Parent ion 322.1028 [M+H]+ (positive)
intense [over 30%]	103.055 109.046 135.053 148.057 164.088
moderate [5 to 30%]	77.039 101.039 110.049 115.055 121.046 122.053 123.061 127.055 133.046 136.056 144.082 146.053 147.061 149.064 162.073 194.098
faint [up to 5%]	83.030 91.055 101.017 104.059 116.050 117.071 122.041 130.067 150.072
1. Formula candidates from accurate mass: C15H16FN3O2S (+2.5 ppm), C9H18F3N3O4S (-4.6 ppm), C7H21ClFN7S2 (-5.4 ppm), C10H19N5O3S2 (+8.1 ppm); 63 CHNOPSFCl formulas within 10 ppm
2. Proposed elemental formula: C15H16FN3O2S
3. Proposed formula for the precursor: C15H17FN3O2S+
4. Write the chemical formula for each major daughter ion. 164.088 C10H11FN+, 148.057 C9H7FN+, 109.046 C7H6F+
5. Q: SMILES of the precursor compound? O=C(CN1CCOC(c2ccccc2F)C1)Nc1nccs1
6. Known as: 2-[2-(2-fluorophenyl)morpholin-4-yl]-N-(1,3-thiazol-2-yl)acetamide
7. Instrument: Bruker timsTOF Pro 2
8. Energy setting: 60 eV
9. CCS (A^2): 174.0
